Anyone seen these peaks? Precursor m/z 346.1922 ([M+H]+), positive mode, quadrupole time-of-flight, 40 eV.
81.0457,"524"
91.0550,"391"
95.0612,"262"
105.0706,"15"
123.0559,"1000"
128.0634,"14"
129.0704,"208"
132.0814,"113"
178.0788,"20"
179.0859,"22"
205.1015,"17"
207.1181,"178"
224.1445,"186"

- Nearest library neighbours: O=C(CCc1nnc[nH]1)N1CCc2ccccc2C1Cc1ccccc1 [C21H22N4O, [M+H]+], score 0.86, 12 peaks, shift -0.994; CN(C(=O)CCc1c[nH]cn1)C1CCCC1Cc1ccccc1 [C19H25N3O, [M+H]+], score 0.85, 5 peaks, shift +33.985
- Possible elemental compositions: C16H28ClF4N (+0.8 ppm), C22H23N3O (+2.3 ppm), C10H27N5O8 (-3.0 ppm), C9H25F2N9OS (-6.3 ppm); 37 CHNOPSFCl formulas within 10 ppm
- So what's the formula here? C22H23N3O
- SMILES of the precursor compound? O=C(CCc1c[nH]cn1)N1CCc2ccccc2C1Cc1ccccc1
